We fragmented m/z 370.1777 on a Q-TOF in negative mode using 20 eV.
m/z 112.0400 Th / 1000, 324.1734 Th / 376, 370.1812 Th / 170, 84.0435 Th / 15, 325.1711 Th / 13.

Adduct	[M+HCOO]-
Candidate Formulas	C14H26F3N3S (-1.4 ppm), C16H24FN3O3 (-2.1 ppm), C9H21F2N9O2 (+2.7 ppm); 27 CHNOPSFCl formulas within 10 ppm
Formula	C16H24FN3O3
Smiles	C(=O)(NC)C1CC(=O)N(C2CN(C(=O)C3(F)CCCCC3)C2)C1
